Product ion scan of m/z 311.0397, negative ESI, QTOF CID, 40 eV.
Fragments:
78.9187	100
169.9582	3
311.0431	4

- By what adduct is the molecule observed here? [M-H]-
- Monoisotopic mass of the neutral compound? 312.0473
- Which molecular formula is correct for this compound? C13H17BrN2O2
- Annotated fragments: 78.9187 Br-
- Connectivity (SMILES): O=C(NCCNc1cccc(Br)c1)C1CCOC1
